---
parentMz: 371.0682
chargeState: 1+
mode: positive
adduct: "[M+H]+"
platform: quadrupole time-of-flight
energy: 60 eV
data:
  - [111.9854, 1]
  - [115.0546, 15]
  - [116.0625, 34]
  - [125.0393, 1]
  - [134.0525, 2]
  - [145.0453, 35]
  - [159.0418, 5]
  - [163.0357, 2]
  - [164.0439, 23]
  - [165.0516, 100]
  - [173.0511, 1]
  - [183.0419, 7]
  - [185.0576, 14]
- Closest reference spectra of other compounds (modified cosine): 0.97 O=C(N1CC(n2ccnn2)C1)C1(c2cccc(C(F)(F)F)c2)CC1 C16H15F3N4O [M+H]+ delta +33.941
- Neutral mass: 370.0599
- Based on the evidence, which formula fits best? C16H13F3N2O3S
- Hydrogen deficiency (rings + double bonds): 10
- Suggested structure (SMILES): FC(F)(F)c1cccc(C2(C(=O)NCc3nc(C(=O)O)cs3)CC2)c1
- Name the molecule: 2-[({1-[3-(trifluoromethyl)phenyl]cyclopropyl}formamido)methyl]-1,3-thiazole-4-carboxylic acid
